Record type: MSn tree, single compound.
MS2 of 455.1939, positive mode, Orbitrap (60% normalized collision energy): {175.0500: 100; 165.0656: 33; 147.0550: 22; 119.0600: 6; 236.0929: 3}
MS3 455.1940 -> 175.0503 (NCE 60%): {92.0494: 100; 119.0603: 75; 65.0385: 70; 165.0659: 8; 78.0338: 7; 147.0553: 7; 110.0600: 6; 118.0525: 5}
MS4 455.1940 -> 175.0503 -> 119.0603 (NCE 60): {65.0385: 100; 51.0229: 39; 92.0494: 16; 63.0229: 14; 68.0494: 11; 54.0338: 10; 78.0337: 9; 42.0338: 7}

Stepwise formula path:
C24H23N8O2+ -(C15H16N6)-> C9H7N2O2+ -(C2O2)-> C7H7N2+
1. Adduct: [M+H]+
2. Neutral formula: C24H22N8O2
3. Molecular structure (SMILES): c1cc(C(=O)NCCC2CN(c3ncnc4[nH]ncc34)c3ccccc32)cc2c1[nH]c(=O)n2C
